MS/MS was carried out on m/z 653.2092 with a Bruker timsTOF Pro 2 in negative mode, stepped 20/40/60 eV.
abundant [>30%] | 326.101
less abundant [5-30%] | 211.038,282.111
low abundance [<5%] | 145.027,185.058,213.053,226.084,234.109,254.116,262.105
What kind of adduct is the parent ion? [2M-H]-. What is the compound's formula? C16H16F3NO3. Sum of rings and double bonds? 8. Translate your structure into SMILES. FC(F)(F)c1ccc(C2CC2C(=O)N2CCCC2C(=O)O)cc1. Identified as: (2R)-1-{2-[4-(trifluoromethyl)phenyl]cyclopropanecarbonyl}pyrrolidine-2-carboxylic acid.
